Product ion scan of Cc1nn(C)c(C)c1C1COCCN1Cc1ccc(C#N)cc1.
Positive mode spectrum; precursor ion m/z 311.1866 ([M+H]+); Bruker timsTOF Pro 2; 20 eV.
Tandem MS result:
311.1875 100
137.1079 52
159.0925 34
153.1033 30
116.0506 10
152.0955 2
195.1357 2
